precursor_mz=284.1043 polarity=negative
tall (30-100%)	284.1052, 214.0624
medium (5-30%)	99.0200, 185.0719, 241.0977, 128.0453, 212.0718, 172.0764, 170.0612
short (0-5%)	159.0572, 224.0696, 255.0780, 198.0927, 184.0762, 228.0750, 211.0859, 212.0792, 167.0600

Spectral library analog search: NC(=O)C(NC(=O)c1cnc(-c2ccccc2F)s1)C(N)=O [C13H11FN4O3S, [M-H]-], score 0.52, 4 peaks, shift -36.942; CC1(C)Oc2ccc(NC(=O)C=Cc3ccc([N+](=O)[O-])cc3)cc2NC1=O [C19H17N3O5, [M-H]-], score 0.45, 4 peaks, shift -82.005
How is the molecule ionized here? [M-H]-
Neutral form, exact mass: 285.1113
Candidate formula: C15H15N3O3
Note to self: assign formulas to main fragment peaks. 241.0977 C14H13N2O2-, 212.0718 C13H10NO2-, 185.0719 C11H9N2O-, 128.0453 C4H6N3O2-, 99.0200 C3H3N2O2-
Present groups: amide; urea; benzene ring; furan
SMILES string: O=C1NCC(C(=O)NC(c2ccccc2)c2ccco2)N1
Which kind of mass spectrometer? Bruker timsTOF Pro 2
CE: 20/40/60 eV combined
Collision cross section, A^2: 169.3
